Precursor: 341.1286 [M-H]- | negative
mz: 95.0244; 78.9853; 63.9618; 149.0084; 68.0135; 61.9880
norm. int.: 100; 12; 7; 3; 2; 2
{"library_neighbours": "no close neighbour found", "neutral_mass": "342.1362", "formula": "C14H22N4O4S", "smiles": "CN(CC(=O)NC1CCC(Oc2ncccn2)CC1)S(C)(=O)=O", "instrument": "Orbitrap ID-X", "collision_energy": "NCE 60%"}
